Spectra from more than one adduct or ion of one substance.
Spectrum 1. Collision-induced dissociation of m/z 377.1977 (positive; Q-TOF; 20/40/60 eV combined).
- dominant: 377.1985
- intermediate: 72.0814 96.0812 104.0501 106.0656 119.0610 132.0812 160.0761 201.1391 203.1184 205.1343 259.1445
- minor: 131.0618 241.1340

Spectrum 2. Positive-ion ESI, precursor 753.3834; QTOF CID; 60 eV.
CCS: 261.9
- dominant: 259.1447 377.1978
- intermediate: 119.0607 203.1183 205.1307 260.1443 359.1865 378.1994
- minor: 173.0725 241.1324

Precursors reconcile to 376.1904 from 377.1977 as [M+H]+; 376.1881 from 753.3834 as [2M+H]+.
formula: C22H24N4O2
fragments: from the [M+H]+ precursor, 259.1445 C15H19N2O2+, 203.1184 C12H15N2O+, 201.1391 C13H17N2+, 160.0761 C10H10NO+, 106.0656 C7H8N+
smiles: CCN(C(=O)CCn1cnc2ccccc21)C1CCN(c2ccccc2)C1=O
